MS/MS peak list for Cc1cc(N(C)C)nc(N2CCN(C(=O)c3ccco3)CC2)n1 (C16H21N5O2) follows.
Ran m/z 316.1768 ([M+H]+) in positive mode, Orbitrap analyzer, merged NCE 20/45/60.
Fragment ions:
| m/z | rel. int. | ion |
|---|---|---|
| 70.0648 | 11 | C4H8N+ |
| 95.0124 | 57 | C5H3O2+ |
| 138.0547 | 19 | C7H8NO2+ |
| 151.0752 | 3 | C9H11O2+ |
| 153.1132 | 2 | C7H13N4+ |
| 154.0972 | 4 |  |
| 164.0704 | 4 | C9H10NO2+ |
| 176.1180 | 3 | C10H14N3+ |
| 179.1291 | 38 | C9H15N4+ |
| 273.1347 | 3 | C14H17N4O2+ |
| 298.1668 | 6 | C16H20N5O+ |
| 316.1768 | 100 | C16H22N5O2+ |
